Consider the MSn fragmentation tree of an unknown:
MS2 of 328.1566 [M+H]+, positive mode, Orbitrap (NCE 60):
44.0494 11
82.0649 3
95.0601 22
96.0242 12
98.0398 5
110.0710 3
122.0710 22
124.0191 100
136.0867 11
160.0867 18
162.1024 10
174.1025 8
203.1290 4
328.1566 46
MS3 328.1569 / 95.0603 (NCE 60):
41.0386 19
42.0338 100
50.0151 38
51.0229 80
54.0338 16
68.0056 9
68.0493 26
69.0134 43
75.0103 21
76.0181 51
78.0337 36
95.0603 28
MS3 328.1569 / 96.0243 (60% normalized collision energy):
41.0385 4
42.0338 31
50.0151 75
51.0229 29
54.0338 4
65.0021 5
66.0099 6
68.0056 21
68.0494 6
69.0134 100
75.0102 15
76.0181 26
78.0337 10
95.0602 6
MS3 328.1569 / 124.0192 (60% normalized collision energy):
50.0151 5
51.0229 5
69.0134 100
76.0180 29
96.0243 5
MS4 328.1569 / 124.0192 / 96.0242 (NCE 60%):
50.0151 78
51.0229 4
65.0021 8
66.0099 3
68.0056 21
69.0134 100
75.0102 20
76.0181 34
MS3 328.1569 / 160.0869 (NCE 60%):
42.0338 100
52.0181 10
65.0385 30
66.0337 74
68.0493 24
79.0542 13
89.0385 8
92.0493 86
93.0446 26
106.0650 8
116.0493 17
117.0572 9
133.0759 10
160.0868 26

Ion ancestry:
C17H19FN5O+, minus C12H12FN3O gives C5H7N2+
C17H19FN5O+, minus C12H16N4O gives C5H3FN+
C17H19FN5O+, minus C11H16N4 gives C6H3FNO+, minus CO gives C5H3FN+
C17H19FN5O+, minus C8H9FN2O gives C9H10N3+
formula	C17H18FN5O
smiles	c1(F)cnccc1C(=O)N1CC2CN(c3cc(C)ncn3)CC2C1
